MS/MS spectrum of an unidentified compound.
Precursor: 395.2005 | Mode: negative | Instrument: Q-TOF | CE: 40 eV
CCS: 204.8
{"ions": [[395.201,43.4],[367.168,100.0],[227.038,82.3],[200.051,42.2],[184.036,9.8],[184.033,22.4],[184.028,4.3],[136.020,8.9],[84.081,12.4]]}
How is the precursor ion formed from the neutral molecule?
[M-H]-
What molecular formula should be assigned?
C21H25FN6O
What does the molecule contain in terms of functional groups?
tertiary amine; nitrile; urea; benzene ring; pyrazole; aryl fluoride
Molecular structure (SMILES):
CC1CN(C(=O)Nc2ccn(-c3cccc(F)c3C#N)n2)CCN(C2CCC2)C1
